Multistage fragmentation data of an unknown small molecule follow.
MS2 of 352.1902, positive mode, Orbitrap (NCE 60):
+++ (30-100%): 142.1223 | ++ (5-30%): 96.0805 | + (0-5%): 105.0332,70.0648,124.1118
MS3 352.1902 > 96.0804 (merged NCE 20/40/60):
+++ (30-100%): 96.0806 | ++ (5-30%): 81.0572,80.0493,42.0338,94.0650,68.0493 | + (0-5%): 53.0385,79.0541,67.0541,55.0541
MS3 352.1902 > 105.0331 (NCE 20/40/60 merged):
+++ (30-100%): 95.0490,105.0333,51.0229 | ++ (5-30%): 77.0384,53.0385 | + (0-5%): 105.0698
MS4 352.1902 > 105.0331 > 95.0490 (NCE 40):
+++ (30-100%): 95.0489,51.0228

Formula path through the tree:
C22H26NO3+ -(C16H16O3)-> C6H10N+
C22H26NO3+ -(C15H21NO2)-> C7H5O+
adduct	[M]+
formula	C22H26NO3+
class	Benzenoids > Benzene and substituted derivatives > Diphenylmethanes
smiles	C[N+]12CCC(CC1)C(OC(=O)C(O)(c1ccccc1)c1ccccc1)C2
